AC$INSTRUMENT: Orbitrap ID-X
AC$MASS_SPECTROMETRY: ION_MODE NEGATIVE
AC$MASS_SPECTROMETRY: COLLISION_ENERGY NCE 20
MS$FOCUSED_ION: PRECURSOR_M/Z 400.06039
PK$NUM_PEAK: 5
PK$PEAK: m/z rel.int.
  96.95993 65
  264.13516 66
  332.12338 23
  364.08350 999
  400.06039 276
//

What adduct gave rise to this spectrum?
[M+Cl]-
Which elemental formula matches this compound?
C15H18F3NO4S
Structure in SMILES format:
CS(=O)(=O)c1cc(CNC(=O)C2(O)CCCC2)cc(C(F)(F)F)c1
